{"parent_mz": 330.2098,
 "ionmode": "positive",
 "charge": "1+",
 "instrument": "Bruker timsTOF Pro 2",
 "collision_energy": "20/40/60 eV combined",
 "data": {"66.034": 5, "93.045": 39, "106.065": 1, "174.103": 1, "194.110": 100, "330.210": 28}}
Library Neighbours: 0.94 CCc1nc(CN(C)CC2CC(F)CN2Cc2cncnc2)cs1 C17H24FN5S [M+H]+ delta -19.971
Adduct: [M+H]+
Neutral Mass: 329.2016
Candidate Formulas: C18H24FN5 (+2.9 ppm), C14H29F2NO5 (+3.5 ppm), C15H28FN5S (-7.4 ppm), C15H30F3NOS (+7.6 ppm); 15 CHNOPSFCl formulas within 10 ppm
Formula: C18H24FN5
Fragments: 194.110 C10H13FN3+; 93.045 C5H5N2+; 66.034 C4H4N+
Rdbe: 9
Smiles: Cc1cccnc1CN(C)CC1CC(F)CN1Cc1cncnc1
